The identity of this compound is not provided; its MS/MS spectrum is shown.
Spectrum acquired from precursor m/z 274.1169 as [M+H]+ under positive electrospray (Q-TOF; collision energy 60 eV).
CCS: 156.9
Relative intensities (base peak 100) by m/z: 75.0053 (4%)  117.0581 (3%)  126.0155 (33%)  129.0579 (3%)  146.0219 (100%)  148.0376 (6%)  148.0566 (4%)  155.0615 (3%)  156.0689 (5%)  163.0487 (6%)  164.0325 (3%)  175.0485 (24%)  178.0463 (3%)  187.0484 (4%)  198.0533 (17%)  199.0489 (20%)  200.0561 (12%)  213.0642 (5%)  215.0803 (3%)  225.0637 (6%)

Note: [M+H]+ assumed; M = 274.1169 - 1.0073 = 273.1096 Da.
formula_candidates=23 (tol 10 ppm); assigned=C12H14F3N3O; error=+2.7 ppm; rdbe=6
How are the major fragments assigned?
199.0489 C9H6F3N2+, loss of C3H9NO
198.0533 C10H7F3N+, loss of C2H8N2O
175.0485 C7H6F3N2+, loss of C5H9NO
146.0219 C6H3F3N+, loss of C6H12N2O
126.0155 C6H2F2N+, loss of C6H13FN2O
Substructures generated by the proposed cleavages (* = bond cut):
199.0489 *CCN(C*)c1cc(C(F)(F)F)ccn1
146.0219 *c1cc(C(F)(F)F)ccn1
The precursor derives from N-methyl-1-[4-(trifluoromethyl)pyridin-2-yl]pyrrolidine-3-carboxamide (C12H14F3N3O), SMILES CNC(=O)C1CCN(c2cc(C(F)(F)F)ccn2)C1.
Spatial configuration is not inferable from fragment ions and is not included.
